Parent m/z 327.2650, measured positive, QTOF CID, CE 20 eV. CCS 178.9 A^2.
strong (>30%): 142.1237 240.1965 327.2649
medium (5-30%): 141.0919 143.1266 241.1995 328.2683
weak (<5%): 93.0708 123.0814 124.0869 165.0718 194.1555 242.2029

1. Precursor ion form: [M+H]+
2. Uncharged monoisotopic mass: 326.2569
3. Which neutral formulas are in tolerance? C18H34N2O3 (+2.4 ppm), C16H31FN6 (-5.2 ppm), C16H33F3N2O (+9.9 ppm); 7 CHNOPSFCl formulas within 10 ppm
4. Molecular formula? C18H34N2O3
5. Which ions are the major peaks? 240.1965 C14H26NO2+, 142.1237 C8H16NO+, 141.0919 C8H13O2+
6. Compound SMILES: CCOC1CC(NCC(C)(C)N2CCOCC2)C12CCOCC2
